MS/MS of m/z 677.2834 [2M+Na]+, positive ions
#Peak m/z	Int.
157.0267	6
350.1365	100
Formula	C19H21NO4
Fragments	350.1365 C19H21NNaO4+; 157.0267 C8H6NaO2+
Rdbe	10
Groups	carboxylic acid, tertiary amine, benzene ring
Smiles	CCN(Cc1ccccc1C(=O)O)CC1COc2ccccc2O1
Instrument	Bruker timsTOF Pro 2
Collision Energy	20/40/60 eV combined
Ccs	245.7
